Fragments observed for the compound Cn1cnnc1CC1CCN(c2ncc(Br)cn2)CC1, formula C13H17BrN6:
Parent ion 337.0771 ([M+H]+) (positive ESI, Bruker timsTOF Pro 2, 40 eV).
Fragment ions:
minor (≤ 5 %) | 240.0141 [C9H11BrN3+] 211.9827 [C7H7BrN3+] 162.1032 [C9H12N3+] 152.1189 [C8H14N3+] 150.1017 [C8H12N3+] 149.0950 [C8H11N3+] 134.0719 [C7H8N3+] 98.0711 [C4H8N3+]
moderate (5–30 %) | 337.0771 [C13H18BrN6+] 237.9979 [C9H9BrN3+] 185.9669 [C5H5BrN3+] 160.0875 [C9H10N3+] 136.0879 [C7H10N3+] 110.0722 [C5H8N3+] 97.0639 [C4H7N3+]
major (> 30 %) | 164.1194 [C9H14N3+]
CCS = 167.9
